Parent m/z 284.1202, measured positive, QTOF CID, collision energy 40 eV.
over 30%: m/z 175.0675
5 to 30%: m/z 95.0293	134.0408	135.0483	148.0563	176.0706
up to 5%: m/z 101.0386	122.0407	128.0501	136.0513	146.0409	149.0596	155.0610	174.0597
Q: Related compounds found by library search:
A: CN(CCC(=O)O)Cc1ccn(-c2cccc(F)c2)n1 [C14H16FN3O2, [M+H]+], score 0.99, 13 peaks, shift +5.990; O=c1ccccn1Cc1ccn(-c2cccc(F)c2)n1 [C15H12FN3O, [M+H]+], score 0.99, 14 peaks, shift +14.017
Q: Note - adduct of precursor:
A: [M+H]+
Q: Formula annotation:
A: C16H14FN3O
Q: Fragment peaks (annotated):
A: 175.0675 C10H8FN2+; 95.0293 C6H4F+
Q: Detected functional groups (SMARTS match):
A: benzene ring, pyridine, pyrazole, aryl fluoride
Q: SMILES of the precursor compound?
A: Cc1ccn(Cc2ccn(-c3cccc(F)c3)n2)c(=O)c1
